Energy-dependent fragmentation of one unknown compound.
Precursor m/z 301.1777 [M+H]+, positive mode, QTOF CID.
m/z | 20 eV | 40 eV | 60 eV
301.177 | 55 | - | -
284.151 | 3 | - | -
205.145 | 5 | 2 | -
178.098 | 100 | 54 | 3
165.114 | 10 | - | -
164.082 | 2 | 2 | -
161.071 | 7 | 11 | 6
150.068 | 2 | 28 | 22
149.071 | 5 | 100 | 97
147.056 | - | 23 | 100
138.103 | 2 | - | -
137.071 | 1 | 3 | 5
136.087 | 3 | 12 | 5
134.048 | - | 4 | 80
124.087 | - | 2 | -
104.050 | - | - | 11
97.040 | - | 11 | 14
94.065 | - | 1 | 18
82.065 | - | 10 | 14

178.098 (C9H12N3O+) is most intense at low collision energy but is overtaken by 147.056 (C8H7N2O+) at high collision energy.
MS2 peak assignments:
178.098 C9H12N3O+; 161.071 C9H9N2O+; 150.068 C7H8N3O+; 149.071 C8H9N2O+; 147.056 C8H7N2O+; 136.087 C7H10N3+; 104.050 C7H6N+; 97.040 C4H5N2O+
Formula:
C15H20N6O
What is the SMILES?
Cn1nc(C2CC2)nc1CN1CCCC1c1ccc(O)nn1
